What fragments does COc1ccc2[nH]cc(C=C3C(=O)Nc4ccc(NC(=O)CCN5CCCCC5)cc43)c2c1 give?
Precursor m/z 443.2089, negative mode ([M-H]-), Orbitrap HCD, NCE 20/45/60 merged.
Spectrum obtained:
288.077 4 C17H10N3O2-
289.085 43
301.097 8 C19H13N2O2-
302.104 4 C19H14N2O2-
316.071 66 C18H10N3O3-
343.095 5 C20H13N3O3-
344.103 7 C20H14N3O3-
345.110 7 C20H15N3O3-
358.118 4 C21H16N3O3-
428.183 7 C25H24N4O3-
443.207 100 C26H27N4O3-
